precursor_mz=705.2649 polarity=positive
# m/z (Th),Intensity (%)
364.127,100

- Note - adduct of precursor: [2M+Na]+
- So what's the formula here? C18H19N3O4
- Formula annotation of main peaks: 364.127 C18H19N3NaO4+
- Instrument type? Bruker timsTOF Pro 2
- Energy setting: 40 eV
- CCS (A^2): 256.7
